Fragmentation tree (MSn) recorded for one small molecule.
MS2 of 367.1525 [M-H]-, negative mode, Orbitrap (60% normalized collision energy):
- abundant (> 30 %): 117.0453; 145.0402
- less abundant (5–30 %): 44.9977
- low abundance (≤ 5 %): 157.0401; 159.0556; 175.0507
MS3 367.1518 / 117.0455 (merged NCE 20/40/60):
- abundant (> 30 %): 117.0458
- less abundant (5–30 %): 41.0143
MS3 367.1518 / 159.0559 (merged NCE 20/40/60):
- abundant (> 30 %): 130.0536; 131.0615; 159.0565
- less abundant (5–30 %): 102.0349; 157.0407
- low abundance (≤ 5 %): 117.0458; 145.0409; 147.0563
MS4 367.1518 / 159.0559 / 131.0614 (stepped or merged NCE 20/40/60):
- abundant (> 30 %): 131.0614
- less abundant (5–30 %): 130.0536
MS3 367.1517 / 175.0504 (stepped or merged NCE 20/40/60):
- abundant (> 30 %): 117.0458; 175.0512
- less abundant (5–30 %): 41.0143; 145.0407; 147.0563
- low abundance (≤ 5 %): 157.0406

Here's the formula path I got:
C18H19N6O3-, minus C11H14N4O3 gives C7H5N2-
C18H19N6O3-, minus C9H12N4O2 gives C9H7N2O-, minus CO gives C8H7N2-
C18H19N6O3-, minus C9H12N4O gives C9H7N2O2-
formula	C18H20N6O3
smiles	n1c(C(O)C(O)C(=O)N2CCN(c3ncccn3)CC2)[nH]c2ccccc12
